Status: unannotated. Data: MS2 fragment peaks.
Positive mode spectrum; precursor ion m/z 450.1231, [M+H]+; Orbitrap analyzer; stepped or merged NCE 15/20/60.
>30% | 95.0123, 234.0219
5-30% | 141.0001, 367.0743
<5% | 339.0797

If [M+H]+ is correct, the neutral compound is 450.1231 - 1.0073 = 449.1158 Da.
Within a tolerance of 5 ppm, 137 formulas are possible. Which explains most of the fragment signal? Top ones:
C12H23ClF3N9S2 -0.1 ppm, 100%
C22H19N5O4S +0.1 ppm, 100%
C13H21FN9O4PS -0.1 ppm, 100%
C18H24FNO9S +0.5 ppm, 100%
Candidate C22H19N5O4S preferred (+0.1 ppm, RDBE 16); candidates such as C12H23ClF3N9S2 achieve the same coverage only with more heteroatom kinds.
Diagnostic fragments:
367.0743 C19H15N2O4S+, loss of C3H5N3
234.0219 C11H8NO3S+, loss of C11H12N4O
95.0123 C5H3O2+, loss of C17H17N5O2S
Fragment-to-structure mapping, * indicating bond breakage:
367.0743 *C(=O)C(NC(=O)c1sc(NC(=O)c2ccco2)cc1C)c1ccccc1
234.0219 *C(=O)c1sc(NC(=O)c2ccco2)cc1C
95.0123 *C(=O)c1ccco1
ID: c1(NC(=O)c2ccco2)cc(C)c(C(=O)NC(C(=O)Nc2cn[nH]c2)c2ccccc2)s1  FORMULA: C22H19N5O4S
